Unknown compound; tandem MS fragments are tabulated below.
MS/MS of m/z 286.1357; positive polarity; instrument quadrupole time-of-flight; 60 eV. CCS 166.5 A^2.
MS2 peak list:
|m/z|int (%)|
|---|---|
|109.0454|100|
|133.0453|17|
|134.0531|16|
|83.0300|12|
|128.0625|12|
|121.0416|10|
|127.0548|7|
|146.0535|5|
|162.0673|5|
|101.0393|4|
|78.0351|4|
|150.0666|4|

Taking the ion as [M+H]+, the neutral mass is 286.1357 - 1.0073 = 285.1284 Da.
Note: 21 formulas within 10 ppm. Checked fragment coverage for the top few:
C13H17F2N3O2 -1.6 ppm, 96%
C16H16FN3O +2.4 ppm, 100%
C14H21FNO2P -3.4 ppm, 94%
C9H13F2N9 +7.8 ppm, 95%
C13H20FN3OS -9.4 ppm, 96%
Most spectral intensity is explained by C16H16FN3O; it sits at +2.4 ppm with RDBE 10.
The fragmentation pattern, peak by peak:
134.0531 C9H7F+, loss of C7H10N3O
133.0453 C9H6F+, loss of C7H11N3O
127.0548 C10H7+, loss of C6H10FN3O
121.0416 C6H5N2O+, loss of C10H12FN
109.0454 C7H6F+, loss of C9H11N3O; fluorobenzyl
Annotation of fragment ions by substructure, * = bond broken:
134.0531 *CCC(*)c1ccc(F)cc1
133.0453 *CCC(*)c1ccc(F)cc1
121.0416 *c1cc(C(N)=O)ccn1
109.0454 *C(*)c1ccc(F)cc1
Match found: C16H16FN3O / NC(=O)c1ccnc(N2CCCC2c2ccc(F)cc2)c1
